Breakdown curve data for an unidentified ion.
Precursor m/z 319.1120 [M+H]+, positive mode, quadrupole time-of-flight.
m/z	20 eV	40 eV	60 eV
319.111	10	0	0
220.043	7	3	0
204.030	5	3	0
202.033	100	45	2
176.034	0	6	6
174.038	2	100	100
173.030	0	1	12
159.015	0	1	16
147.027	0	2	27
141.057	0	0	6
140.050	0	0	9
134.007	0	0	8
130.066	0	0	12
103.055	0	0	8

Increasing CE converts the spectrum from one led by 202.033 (C11H8NOS+) to one led by 174.038 (C10H8NS+).
Assigned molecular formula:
C16H18N2O3S
Substance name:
2-{1-[3-(4-methyl-1,3-thiazol-2-yl)phenyl]-N-propylformamido}acetic acid
Structure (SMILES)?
CCCN(CC(=O)O)C(=O)c1cccc(-c2nc(C)cs2)c1
